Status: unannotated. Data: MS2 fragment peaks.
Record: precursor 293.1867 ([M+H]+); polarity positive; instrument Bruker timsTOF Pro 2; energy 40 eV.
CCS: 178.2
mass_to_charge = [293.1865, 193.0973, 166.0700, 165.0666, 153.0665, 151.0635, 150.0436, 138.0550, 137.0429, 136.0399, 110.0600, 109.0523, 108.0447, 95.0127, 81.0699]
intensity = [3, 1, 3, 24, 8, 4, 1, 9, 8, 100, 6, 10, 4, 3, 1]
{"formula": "C16H24N2O3", "smiles": "Cn1cc(C(=O)NCC2CCOC2C(C)(C)C)ccc1=O"}
